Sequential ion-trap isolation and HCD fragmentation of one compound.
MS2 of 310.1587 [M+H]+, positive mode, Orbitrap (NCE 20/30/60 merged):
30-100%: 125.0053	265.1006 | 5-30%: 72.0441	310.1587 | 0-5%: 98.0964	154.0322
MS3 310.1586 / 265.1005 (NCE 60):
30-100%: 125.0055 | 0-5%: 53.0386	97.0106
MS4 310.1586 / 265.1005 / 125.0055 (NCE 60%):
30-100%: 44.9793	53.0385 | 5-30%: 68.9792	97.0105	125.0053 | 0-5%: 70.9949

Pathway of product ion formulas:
C15H24N3O2S+, minus C2H7N gives C13H17N2O2S+, minus C7H12N2O gives C6H5OS+
1. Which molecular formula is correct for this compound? C15H23N3O2S
2. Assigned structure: C1CC(CNC(=O)c2cc(C)cs2)CCN1C(=O)N(C)C
